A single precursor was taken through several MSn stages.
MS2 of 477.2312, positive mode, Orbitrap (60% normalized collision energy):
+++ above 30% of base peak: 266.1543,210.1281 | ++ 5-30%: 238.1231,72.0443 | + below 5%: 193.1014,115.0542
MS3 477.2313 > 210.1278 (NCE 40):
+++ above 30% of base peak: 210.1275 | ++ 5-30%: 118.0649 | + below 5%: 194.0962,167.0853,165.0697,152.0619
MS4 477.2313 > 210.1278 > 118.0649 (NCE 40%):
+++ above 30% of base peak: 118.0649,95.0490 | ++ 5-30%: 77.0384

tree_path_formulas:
C29H34ClN2O2+ -(C14H18ClNO2)-> C15H16N+
Ionization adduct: [M+H]+
So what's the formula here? C29H33ClN2O2
Name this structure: loperamide
SMILES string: CN(C)C(=O)C(CCN1CCC(O)(c2ccc(Cl)cc2)CC1)(c1ccccc1)c1ccccc1
